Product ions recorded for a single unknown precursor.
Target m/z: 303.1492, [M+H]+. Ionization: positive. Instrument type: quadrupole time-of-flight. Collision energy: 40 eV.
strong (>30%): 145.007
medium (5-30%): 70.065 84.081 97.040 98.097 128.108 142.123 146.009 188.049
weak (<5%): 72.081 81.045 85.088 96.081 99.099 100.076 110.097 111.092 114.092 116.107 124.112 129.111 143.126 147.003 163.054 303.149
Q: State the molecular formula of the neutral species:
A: C12H22N4O3S
Q: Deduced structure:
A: CC1CN(CCNS(=O)(=O)c2cnn(C)c2)CC(C)O1
